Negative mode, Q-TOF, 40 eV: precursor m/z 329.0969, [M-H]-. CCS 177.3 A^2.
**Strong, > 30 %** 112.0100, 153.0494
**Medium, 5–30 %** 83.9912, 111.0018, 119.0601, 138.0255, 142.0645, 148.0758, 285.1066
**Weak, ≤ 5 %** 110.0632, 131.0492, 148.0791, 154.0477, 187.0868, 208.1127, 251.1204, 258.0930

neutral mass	330.1038
neutral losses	CO2 (carbon dioxide) to 285.1066
formula	C17H18N2O3S
smiles	O=C(CCc1ccc(C(=O)O)cc1)NC(c1nccs1)C1CC1
